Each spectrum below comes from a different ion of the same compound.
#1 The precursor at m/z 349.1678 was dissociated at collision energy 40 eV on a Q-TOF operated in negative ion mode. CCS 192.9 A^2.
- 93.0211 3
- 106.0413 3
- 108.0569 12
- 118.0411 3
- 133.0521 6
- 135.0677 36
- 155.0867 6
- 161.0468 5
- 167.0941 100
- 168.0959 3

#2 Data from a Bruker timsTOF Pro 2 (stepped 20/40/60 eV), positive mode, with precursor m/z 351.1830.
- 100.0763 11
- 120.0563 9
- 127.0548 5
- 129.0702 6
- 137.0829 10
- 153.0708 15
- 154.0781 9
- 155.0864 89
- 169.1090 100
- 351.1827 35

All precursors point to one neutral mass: 350.1751 from 349.1678 as [M-H]-; 350.1757 from 351.1830 as [M+H]+.
Question: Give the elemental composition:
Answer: C20H22N4O2
Question: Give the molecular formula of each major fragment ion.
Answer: from the [M+H]+ precursor, 169.1090 C7H13N4O+, 155.0864 C12H11+, 153.0708 C12H9+, 137.0829 C6H9N4+, 100.0763 C5H10NO+
Question: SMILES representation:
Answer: COC1CC(c2ncn[nH]2)N(C(=O)C(C)c2ccc3ccccc3c2)C1
